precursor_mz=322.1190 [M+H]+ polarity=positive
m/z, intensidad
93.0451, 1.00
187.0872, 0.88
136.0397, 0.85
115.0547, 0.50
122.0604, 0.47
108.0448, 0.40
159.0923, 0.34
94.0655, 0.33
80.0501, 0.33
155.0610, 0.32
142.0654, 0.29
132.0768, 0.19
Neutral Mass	321.1113
Formula	C18H15N3O3
Smiles	Cc1ccc(C(=O)Nc2ccc(Oc3ccccc3)nc2)c(=O)[nH]1
Instrument	Bruker timsTOF Pro 2
Collision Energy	60 eV
Ccs	178.7
